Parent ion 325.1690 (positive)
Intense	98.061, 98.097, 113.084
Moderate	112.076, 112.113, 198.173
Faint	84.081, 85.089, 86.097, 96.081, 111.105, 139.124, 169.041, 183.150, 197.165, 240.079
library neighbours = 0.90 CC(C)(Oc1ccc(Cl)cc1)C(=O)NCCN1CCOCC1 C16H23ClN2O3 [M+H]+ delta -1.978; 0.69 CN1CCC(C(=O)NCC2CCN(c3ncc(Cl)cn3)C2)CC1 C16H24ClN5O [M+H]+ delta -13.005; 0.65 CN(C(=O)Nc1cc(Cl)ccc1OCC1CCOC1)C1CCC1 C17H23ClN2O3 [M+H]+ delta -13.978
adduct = [M+H]+
formula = C17H25ClN2O2
name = 2-(4-chlorophenoxy)-2-methyl-N-[2-(piperidin-1-yl)ethyl]propanamide
smiles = N(CCN1CCCCC1)C(=O)C(C)(C)Oc1ccc(Cl)cc1
instrument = Bruker timsTOF Pro 2
collision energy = 40 eV
ccs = 181.8
